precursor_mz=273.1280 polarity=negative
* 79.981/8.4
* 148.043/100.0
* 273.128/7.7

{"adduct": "[M-H]-", "candidate_formulas": "C12H22N2O3S (+0.6 ppm), C12H19F5O (-1.2 ppm), C20H18O (-1.8 ppm), C7H17F3N6O2 (-4.5 ppm); 9 CHNOPSFCl formulas within 5 ppm", "formula": "C12H22N2O3S", "fragments": "148.043 C5H10NO2S-; 79.981 H2NO2S-", "smiles": "C1CCCC1CNC(=O)NS(=O)(=O)C1CCCC1", "instrument": "Orbitrap ID-X", "collision_energy": "30% (normalized)"}
